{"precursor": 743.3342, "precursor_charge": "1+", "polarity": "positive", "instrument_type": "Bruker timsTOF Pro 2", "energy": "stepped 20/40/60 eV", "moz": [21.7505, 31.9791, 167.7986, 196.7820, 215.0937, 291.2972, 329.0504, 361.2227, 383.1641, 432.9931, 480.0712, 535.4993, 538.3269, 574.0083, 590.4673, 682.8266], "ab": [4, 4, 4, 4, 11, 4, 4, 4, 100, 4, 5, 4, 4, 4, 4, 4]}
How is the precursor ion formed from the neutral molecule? [2M+Na]+. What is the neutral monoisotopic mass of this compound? 360.1732. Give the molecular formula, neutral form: C17H24N6OS. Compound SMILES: CCc1nc2n(n1)CCCC2NC(=O)N1CCC(c2nccs2)CC1. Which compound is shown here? N-{2-ethyl-5H,6H,7H,8H-[1,2,4]triazolo[1,5-a]pyridin-8-yl}-4-(1,3-thiazol-2-yl)piperidine-1-carboxamide.
